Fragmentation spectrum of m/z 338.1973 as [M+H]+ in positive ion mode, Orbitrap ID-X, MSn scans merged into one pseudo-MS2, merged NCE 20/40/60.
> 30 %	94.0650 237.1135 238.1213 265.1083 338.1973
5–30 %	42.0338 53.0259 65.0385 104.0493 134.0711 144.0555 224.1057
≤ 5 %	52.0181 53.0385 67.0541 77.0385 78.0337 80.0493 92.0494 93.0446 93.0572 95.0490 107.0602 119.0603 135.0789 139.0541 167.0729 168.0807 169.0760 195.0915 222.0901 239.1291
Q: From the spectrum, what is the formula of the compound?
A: C19H23N5O
Q: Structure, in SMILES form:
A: CCCCNC(=O)Cc1c(C)nc2nc(-c3ccccc3)nn2c1C
Q: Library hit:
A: N-BUTYL-2-{5,7-DIMETHYL-2-PHENYL-[1,2,4]TRIAZOLO[1,5-A]PYRIMIDIN-6-YL}ACETAMIDE
